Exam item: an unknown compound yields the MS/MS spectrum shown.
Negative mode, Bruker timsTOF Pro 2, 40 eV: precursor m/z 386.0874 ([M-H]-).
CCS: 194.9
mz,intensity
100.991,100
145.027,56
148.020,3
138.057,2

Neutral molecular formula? C17H17ClF3N3O2
Please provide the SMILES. O=C(NC1CC(Cn2cc(Cl)cn2)CC1O)c1ccccc1C(F)(F)F
What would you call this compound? rac-N-[(1R,2R)-4-[(4-chloro-1H-pyrazol-1-yl)methyl]-2-hydroxycyclopentyl]-2-(trifluoromethyl)benzamide
